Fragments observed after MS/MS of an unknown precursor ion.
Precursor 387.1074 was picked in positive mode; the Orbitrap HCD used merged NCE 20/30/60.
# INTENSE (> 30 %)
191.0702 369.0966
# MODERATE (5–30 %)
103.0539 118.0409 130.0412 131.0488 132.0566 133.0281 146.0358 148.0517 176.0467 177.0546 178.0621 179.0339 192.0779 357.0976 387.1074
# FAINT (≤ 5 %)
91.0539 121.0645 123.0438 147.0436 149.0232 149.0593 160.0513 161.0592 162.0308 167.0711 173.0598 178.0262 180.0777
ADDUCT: [M+H]+
NEUTRAL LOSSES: H2O (water) to 369.0966
FORMULA: C20H18O8
SMILES: COc1cc(C2Oc3cc4oc(=O)ccc4cc3OC2CO)cc(OC)c1O
NAME: Moluccanin
